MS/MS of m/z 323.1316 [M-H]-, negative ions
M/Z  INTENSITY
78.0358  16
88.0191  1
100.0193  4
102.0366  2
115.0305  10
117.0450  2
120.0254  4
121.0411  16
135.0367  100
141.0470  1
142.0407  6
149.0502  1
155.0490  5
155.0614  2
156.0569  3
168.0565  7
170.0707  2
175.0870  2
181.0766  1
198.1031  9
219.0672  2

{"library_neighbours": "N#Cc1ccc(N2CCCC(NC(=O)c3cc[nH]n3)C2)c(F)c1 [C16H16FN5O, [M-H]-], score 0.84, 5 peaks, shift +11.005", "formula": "C18H17FN4O", "smiles": "N#Cc1ccc(N2CCCC(NC(=O)c3cccnc3)C2)c(F)c1", "instrument": "Bruker timsTOF Pro 2", "collision_energy": "40 eV", "ccs": "178.5"}
